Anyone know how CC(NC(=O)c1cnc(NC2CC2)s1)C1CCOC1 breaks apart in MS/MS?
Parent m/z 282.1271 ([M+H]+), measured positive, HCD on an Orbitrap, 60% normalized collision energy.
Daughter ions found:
58.9947:310 86.0055:269 100.0087:999 101.0164:247 113.0164:350 114.0369:392 139.0322:275 141.0478:713
